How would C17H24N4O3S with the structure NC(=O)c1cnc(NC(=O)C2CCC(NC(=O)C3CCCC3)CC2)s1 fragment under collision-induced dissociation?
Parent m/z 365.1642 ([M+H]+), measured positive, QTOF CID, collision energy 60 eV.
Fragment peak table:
69.0699:98[C5H9+] 81.0699:86[C6H9+] 83.0854:85[C6H11+] 101.0170:170[C3H5N2S+] 108.0815:31[C7H10N+] 126.0918:999[C7H12NO+] 126.9967:43[C4H3N2OS+] 144.0228:201[C4H6N3OS+]
Ion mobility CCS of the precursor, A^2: 188.8
